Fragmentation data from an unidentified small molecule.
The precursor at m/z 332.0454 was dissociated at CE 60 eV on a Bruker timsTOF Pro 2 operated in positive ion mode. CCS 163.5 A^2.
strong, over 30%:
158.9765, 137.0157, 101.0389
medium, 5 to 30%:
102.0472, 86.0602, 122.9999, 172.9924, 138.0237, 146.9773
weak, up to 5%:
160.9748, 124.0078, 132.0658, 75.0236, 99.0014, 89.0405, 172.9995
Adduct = [M+H]+
Precursor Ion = C14H16Cl2NO4+
Fragments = 158.9765 C7H5Cl2+, 137.0157 C8H6Cl+, 101.0389 C8H5+
Formula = C14H15Cl2NO4
Smiles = O=C(O)C1CN(C(=O)CCc2ccc(Cl)cc2Cl)CCO1
